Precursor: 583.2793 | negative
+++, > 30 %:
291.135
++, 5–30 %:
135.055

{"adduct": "[2M-H]-", "formula": "C15H20N2O4", "precursor_ion": "C30H39N4O8-", "fragments": "291.135 C15H19N2O4-, 135.055 C7H7N2O-", "rdbe": "7", "groups": "carboxylic acid, amide, pyridine", "name": "3-[(6-methylpyridin-3-yl)formamido]-2-(oxan-4-yl)propanoic acid", "smiles": "Cc1ccc(C(=O)NCC(C(=O)O)C2CCOCC2)cn1", "instrument": "Bruker timsTOF Pro 2", "collision_energy": "40 eV", "ccs": "231.1"}
